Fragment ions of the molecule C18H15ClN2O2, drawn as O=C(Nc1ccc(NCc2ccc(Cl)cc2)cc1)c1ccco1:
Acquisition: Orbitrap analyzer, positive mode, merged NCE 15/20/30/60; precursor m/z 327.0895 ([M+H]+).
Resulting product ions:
high (above 30% of base peak): 327.0890; 202.0736; 125.0150
mid (5-30%): 231.0685; 109.0519; 107.0601; 95.0124
low (below 5%): 215.0816
